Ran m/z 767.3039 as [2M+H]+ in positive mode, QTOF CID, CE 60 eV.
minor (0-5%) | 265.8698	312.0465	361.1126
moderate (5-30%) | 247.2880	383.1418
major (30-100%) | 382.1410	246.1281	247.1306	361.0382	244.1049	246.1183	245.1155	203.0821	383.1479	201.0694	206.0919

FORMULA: C20H21N3O5
GROUPS: amide; lactam; aniline nitrogen; benzene ring
SMILES: CC1C(=O)Nc2cc(C(=O)NCCOc3ccc4c(c3)OCO4)ccc2N1C
NAME: N-[2-(1,3-dioxaindan-5-yloxy)ethyl]-1,2-dimethyl-3-oxo-1,2,3,4-tetrahydroquinoxaline-6-carboxamide
